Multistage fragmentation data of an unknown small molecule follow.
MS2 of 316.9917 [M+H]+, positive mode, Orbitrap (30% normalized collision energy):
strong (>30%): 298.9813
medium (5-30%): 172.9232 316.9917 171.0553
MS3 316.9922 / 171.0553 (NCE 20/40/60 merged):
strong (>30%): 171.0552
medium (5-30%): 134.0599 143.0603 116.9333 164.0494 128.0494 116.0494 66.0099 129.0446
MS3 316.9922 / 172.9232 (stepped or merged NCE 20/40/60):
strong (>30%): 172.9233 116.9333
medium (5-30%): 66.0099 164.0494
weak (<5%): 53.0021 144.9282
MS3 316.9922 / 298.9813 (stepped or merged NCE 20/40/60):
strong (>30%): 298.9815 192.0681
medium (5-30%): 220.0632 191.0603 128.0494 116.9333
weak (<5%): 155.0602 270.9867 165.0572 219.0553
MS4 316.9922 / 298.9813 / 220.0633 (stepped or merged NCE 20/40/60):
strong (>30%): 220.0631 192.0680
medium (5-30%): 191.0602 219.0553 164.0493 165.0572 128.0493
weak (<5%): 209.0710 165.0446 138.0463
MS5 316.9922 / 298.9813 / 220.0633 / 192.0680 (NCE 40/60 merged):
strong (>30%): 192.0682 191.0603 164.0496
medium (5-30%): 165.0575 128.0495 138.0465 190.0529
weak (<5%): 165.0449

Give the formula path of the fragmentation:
C14H10BrN2O2+, minus C4H3BrO gives C10H7N2O+
C14H10BrN2O2+, minus C9H8N2 gives C5H2BrO2+
C14H10BrN2O2+, minus H2O gives C14H8BrN2O+, minus Br gives C14H8N2O+, minus CO gives C13H8N2+
Q: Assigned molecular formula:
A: C14H9BrN2O2
Q: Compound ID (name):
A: 5-bromo-N-(quinolin-8-yl)furan-2-carboxamide
Q: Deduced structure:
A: O=C(Nc1cccc2cccnc12)c1ccc(Br)o1
